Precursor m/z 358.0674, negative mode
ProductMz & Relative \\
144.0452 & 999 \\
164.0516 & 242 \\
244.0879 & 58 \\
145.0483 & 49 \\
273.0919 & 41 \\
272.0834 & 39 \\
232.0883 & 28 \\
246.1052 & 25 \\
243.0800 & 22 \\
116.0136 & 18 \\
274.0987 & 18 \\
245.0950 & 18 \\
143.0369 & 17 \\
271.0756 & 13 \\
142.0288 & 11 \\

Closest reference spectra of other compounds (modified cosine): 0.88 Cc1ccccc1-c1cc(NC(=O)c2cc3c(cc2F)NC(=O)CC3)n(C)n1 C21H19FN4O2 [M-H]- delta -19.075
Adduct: [M-H]-
Which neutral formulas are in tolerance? C17H14FN3O3S (+1.9 ppm), C13H13F3N5O2P (-3.4 ppm), C9H18F5N3O2S2 (-3.9 ppm), C9H19ClN5O6P (-4.1 ppm), C15H14ClN7S (+7.5 ppm); 119 CHNOPSFCl formulas within 10 ppm
Which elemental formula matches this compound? C17H14FN3O3S
Annotate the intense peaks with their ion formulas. 164.0516 C9H7FNO-; 144.0452 C9H6NO-
Count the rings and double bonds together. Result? 12
What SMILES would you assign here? O=C1CCc2cc(S(=O)(=O)Nc3cccc4cc[nH]c34)c(F)cc2N1
Instrument: Bruker timsTOF Pro 2
Collision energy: 60 eV
CCS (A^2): 179.2
